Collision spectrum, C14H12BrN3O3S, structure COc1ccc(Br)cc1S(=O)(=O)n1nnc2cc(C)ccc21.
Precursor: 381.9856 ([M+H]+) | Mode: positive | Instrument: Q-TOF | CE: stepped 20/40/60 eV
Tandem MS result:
major (> 30 %): 78.047 [C6H6+], 154.950 [C6H4Br+], 232.927 [C7H6BrO2S+], 248.922 [C7H6BrO3S+]
Ion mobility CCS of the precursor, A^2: 173.2
